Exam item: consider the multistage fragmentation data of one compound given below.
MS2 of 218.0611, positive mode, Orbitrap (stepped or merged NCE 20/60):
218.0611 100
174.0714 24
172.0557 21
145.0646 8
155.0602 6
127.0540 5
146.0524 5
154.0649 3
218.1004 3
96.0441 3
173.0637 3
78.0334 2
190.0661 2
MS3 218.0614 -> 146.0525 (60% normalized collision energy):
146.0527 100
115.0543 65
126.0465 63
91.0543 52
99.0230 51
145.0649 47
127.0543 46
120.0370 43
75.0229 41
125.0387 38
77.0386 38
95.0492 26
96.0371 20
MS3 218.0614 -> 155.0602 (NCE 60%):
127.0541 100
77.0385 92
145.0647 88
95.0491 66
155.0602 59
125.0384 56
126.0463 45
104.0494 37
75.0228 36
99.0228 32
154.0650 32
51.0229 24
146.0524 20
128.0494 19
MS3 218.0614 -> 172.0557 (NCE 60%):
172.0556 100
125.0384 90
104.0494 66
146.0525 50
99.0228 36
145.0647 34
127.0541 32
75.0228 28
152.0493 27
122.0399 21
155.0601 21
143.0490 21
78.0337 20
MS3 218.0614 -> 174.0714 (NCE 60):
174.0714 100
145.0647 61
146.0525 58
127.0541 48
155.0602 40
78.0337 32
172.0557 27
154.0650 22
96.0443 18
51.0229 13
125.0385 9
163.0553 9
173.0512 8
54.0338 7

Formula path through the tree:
C12H9FNO2+ -(CH2O2)-> C11H7FN+
C12H9FNO2+ -(CO2)-> C11H9FN+
1. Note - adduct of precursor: [M+H]+
2. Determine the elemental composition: C12H8FNO2
3. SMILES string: O=C(O)c1ccc(-c2ccncc2)c(F)c1
